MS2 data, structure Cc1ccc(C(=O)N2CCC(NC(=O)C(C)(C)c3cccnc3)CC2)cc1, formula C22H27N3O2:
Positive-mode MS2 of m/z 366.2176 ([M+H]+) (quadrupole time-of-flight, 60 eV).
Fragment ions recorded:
91.055 999 "C7H7+"; 119.050 681 "C8H7O+"; 120.081 106 "C8H10N+"; 106.066 31 "C7H8N+"; 65.039 26 "C5H5+"
